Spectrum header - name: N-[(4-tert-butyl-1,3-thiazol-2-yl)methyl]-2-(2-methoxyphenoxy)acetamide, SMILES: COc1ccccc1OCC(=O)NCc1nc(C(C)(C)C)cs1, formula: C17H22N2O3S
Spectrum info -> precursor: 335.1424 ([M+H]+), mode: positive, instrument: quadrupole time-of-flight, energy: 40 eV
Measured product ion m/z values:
- 77.039 (3) C6H5+
- 79.054 (3) C6H7+
- 93.070 (7) C7H9+
- 99.027 (7)
- 108.081 (5) C7H10N+
- 113.042 (22)
- 121.089 (4) C8H11N+
- 122.037 (23) C7H6O2+
- 127.058 (6)
- 137.060 (8) C8H9O2+
- 139.045 (4) C7H9NS+
- 154.069 (100) C8H12NS+
- 156.065 (6)
- 166.032 (8) C8H8NOS+
- 169.080 (16) C8H13N2S+
- 181.056 (11) C9H11NOS+
Collision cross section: 180.3
